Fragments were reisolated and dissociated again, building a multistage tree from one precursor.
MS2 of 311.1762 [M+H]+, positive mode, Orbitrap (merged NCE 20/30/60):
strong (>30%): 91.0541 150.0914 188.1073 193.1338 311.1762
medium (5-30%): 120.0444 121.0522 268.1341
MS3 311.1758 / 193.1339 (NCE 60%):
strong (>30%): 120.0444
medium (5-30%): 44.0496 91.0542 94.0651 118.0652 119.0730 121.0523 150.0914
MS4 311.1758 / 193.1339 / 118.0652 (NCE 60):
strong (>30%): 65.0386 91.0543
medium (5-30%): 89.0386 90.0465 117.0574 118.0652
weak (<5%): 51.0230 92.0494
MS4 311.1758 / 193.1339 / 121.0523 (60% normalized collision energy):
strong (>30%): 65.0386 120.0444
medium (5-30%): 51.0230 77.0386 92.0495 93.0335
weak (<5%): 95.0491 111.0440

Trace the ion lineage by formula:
C19H23N2O2+, minus C8H6O gives C11H17N2O+, minus C3H9NO gives C8H8N+
C19H23N2O2+, minus C8H6O gives C11H17N2O+, minus C4H10N gives C7H7NO+
Candidate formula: C19H22N2O2. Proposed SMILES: COc1ccccc1N1CCN(C(=O)Cc2ccccc2)CC1. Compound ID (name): PTGR2-IN-1.
